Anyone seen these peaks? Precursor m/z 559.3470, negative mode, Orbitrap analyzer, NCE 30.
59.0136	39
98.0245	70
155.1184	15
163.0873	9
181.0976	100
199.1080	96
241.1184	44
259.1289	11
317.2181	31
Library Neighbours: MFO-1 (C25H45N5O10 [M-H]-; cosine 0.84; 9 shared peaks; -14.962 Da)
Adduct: [M-H]-
Formula: C25H48N6O8
Precursor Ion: C25H47N6O8-
Rdbe: 5
Class: Organic acids and derivatives > Carboxylic acids and derivatives > Carboxylic acid derivatives
Np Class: Fatty acids > Fatty amides > N-acyl amines
Smiles: CC(=O)N(O)CCCCCNC(=O)CCC(=O)N(O)CCCCCNC(=O)CCC(=O)N(O)CCCCCN
Name: deferoxamine
Main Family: Streptomycetaceae
